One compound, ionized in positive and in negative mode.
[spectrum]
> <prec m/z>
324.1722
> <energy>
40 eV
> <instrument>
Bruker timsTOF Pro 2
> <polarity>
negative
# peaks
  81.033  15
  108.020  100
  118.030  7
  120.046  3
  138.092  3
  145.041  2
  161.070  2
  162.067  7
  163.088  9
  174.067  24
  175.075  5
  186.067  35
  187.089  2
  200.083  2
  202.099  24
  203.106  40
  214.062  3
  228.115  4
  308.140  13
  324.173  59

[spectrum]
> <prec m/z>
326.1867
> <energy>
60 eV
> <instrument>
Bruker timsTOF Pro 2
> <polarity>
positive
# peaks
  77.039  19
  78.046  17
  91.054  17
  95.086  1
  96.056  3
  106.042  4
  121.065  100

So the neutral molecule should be 325.1795 from 324.1722 as [M-H]-, 325.1794 from 326.1867 as [M+H]+.
1. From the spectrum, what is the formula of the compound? C19H23N3O2
2. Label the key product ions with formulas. from the [M+H]+ precursor, 121.065 C8H9O+; 106.042 C5H4N3+; 91.054 C7H7+; 78.046 C6H6+; 77.039 C6H5+
3. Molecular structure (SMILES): COc1ccc(Cn2nccc2NC(=O)C2CC3CCC2C3)cc1
